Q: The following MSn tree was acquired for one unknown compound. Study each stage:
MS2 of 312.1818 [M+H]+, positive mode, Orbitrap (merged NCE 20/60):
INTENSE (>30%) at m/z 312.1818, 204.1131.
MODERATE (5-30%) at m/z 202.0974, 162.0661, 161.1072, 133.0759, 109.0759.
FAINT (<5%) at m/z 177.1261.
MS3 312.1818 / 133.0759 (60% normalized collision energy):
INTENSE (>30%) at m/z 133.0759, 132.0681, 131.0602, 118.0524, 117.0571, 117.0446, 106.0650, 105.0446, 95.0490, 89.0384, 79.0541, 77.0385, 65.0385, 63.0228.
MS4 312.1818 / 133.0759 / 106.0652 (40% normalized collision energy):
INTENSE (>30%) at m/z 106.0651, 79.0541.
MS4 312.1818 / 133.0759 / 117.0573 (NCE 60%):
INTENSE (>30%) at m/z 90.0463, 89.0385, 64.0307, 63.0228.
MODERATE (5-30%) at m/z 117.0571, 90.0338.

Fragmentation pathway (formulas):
C17H22N5O+, minus C9H13N3O gives C8H9N2+, minus CHN gives C7H8N+
C17H22N5O+, minus C9H13N3O gives C8H9N2+, minus H2N gives C8H7N+
- What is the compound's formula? C17H21N5O
- Predicted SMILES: CCc1cc(C(=O)NCc2ccnc(N3CCCC3)c2)ncn1
